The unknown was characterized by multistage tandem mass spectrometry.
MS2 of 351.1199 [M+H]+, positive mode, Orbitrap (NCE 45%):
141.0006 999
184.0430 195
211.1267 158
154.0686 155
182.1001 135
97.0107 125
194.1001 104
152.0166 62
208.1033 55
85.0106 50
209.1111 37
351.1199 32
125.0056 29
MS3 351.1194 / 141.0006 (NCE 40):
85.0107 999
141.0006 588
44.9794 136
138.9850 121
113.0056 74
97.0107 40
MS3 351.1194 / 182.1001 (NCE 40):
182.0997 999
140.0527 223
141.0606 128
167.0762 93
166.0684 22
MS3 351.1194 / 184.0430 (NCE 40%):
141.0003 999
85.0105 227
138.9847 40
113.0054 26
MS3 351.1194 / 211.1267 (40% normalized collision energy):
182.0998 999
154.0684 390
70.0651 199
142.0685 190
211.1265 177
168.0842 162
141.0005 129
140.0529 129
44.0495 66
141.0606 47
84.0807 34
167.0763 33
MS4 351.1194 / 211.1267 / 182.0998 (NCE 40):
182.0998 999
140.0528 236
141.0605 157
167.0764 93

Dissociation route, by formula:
C17H23N2O2S2+, minus C11H18N2S gives C6H5O2S+
C17H23N2O2S2+, minus C7H7NO2S gives C10H16NS+
C17H23N2O2S2+, minus C9H13NS gives C8H10NO2S+
C17H23N2O2S2+, minus C6H4O2S gives C11H19N2S+, minus CH3N gives C10H16NS+
FORMULA: C17H22N2O2S2
SMILES: CC(C)c1csc(C2CCCN(Cc3ccsc3C(=O)O)C2)n1
NAME: 3-({3-[4-(propan-2-yl)-1,3-thiazol-2-yl]piperidin-1-yl}methyl)thiophene-2-carboxylic acid
